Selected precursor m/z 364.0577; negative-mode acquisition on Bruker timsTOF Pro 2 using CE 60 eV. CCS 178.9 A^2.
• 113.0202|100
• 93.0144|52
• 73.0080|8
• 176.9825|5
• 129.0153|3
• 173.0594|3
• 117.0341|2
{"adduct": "[M-H]-", "formula": "C16H13F2N3O3S", "groups": "methoxy, sulfonamide, benzene ring, pyrazole, aryl fluoride", "smiles": "COc1ccccc1-c1cc(NS(=O)(=O)c2cc(F)cc(F)c2)[nH]n1"}
